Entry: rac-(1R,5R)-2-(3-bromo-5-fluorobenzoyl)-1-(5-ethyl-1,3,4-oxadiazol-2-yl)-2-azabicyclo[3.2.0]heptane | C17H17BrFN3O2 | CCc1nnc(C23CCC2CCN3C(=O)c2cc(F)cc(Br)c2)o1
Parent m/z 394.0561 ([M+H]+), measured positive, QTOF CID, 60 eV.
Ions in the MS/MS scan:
200.946 15
200.935 80 C7H3BrFO+
190.950 3
172.940 100 C6H3BrF+
94.022 5 C6H3F+
77.039 6 C6H5+
Collision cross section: 185.6
